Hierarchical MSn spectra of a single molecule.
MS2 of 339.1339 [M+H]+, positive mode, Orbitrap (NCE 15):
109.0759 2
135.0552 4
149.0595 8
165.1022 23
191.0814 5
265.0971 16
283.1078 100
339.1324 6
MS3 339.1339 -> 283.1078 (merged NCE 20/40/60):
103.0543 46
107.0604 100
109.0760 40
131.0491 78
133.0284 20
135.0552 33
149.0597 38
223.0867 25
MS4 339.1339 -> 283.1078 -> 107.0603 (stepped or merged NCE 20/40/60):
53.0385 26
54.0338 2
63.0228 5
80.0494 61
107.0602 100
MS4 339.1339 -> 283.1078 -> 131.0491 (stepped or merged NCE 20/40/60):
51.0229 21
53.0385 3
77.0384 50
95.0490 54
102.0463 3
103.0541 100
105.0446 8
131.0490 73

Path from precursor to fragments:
C19H19N2O4+ -(C3H4O)-> C16H15N2O3+ -(C10H8O3)-> C6H7N2+
C19H19N2O4+ -(C3H4O)-> C16H15N2O3+ -(C7H8N2O2)-> C9H7O+
Formula	C19H18N2O4
Smiles	CCC(=O)Nc1ccc(NC(=O)CC2OC(=O)c3ccccc32)cc1
